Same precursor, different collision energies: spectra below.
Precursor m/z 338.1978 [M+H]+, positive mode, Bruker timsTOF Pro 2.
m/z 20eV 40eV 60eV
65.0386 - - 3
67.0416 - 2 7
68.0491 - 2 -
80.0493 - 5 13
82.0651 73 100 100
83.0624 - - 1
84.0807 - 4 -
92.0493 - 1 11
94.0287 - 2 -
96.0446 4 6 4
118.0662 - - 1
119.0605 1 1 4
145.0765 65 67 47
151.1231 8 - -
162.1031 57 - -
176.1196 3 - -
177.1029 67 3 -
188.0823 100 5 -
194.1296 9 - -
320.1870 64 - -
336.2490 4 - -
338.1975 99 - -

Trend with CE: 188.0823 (C10H10N3O+) dominant early, 82.0651 (C5H8N+) dominant late.
Fragments	320.1870 C19H22N5+; 188.0823 C10H10N3O+; 177.1029 C10H13N2O+; 162.1031 C9H12N3+; 145.0765 C9H9N2+; 92.0493 C6H6N+; 82.0651 C5H8N+; 80.0493 C5H6N+
Formula	C19H23N5O
Smiles	CC(NC(=O)c1cccn1C1CCNCC1)c1nc2ccccc2[nH]1
Name	N-[(1S)-1-(1H-1,3-benzodiazol-2-yl)ethyl]-1-(piperidin-4-yl)-1H-pyrrole-2-carboxamide
